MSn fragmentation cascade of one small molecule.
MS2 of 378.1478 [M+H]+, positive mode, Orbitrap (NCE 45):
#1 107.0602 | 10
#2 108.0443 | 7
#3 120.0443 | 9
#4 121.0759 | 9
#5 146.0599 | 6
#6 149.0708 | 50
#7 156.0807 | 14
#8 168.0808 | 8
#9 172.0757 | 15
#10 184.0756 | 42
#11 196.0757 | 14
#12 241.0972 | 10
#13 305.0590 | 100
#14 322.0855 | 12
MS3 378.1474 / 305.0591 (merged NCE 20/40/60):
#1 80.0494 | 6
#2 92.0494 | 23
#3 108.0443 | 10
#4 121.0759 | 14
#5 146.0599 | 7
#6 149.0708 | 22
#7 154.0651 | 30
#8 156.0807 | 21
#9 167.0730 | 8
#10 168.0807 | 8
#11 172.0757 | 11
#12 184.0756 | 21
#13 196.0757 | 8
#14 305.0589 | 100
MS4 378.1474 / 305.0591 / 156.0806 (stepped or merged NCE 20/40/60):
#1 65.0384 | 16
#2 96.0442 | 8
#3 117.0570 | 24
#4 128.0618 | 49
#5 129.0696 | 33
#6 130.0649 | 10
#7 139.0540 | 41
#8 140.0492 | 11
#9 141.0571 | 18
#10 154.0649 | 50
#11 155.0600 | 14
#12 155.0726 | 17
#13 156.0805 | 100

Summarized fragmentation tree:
C18H24N3O4S+, minus C4H11N gives C14H13N2O4S+
Formula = C18H23N3O4S
Smiles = CCC(C)NS(=O)(=O)c1ccc(OCC(=O)NCc2ccncc2)cc1
Name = 2-[4-(butan-2-ylsulfamoyl)phenoxy]-N-(pyridin-4-ylmethyl)acetamide
